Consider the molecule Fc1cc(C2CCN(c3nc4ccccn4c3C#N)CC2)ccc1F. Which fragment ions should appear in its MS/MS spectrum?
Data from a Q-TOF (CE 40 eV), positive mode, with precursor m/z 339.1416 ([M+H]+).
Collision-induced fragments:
mz	Abundance	assignment
127.0358	0.07	C7H5F2+
143.0481	0.02	C8H5N3+
144.0556	0.04	C8H6N3+
153.0513	0.06	C9H7F2+
158.0625	0.03
159.0675	0.04	C8H7N4+
169.0514	0.05	C9H5N4+
170.0715	0.02	C10H8N3+
171.0670	1.00	C9H7N4+
197.0826	0.12	C11H9N4+
296.0999	0.03	C17H12F2N3+
339.1419	0.17	C19H17F2N4+
CCS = 184.7
